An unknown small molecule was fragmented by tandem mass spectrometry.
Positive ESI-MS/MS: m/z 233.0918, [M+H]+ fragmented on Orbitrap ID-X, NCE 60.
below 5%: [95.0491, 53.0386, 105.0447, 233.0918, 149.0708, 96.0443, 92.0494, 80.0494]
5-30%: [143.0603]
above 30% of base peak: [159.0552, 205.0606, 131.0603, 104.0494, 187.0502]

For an [M+H]+ ion, the uncharged species has mass 233.0918 - 1.0073 = 232.0845 Da.
Only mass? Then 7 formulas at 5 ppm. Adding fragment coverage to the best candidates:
C10H14F2N2S -0.2 ppm, 37%
C12H12N2O3 -1.2 ppm, 100%
C7H13ClN6O +2.5 ppm, 13%
C6H13N6O2P +3.3 ppm, 79%
The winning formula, C12H12N2O3, shows a -1.2 ppm deviation and RDBE 8.
Product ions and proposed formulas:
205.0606 C10H9N2O3+, loss of ethylene (C2H4)
187.0502 C10H7N2O2+, loss of C2H6O
159.0552 C9H7N2O+, loss of C3H6O2
143.0603 C9H7N2+, loss of C3H6O3
131.0603 C8H7N2+, loss of C4H6O3
Substructure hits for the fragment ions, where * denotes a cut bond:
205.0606 *n1cc(C(=O)O)c(=O)c2ccc(C)nc21
187.0502 *C(=O)c1cn(*)c2nc(C)ccc2c1=O
159.0552 *c1cn(*)c2nc(C)ccc2c1=O
How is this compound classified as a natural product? Alkaloids / Nicotinic acid alkaloids
What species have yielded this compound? Phaseolus vulgaris
Spectrum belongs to nalidixic acid (C12H12N2O3); structure given as OC(=O)c1cn(CC)c2nc(C)ccc2c1=O.
A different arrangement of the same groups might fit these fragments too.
